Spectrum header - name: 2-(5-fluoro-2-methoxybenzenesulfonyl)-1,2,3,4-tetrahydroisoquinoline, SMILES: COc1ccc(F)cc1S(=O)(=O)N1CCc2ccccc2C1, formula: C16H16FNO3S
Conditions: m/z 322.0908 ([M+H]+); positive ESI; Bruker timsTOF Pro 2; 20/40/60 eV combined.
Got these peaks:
over 30% | 132.081	322.091
5 to 30% | 77.039	95.029	97.045	105.070	117.058	130.065	139.056	189.002
CCS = 164.8
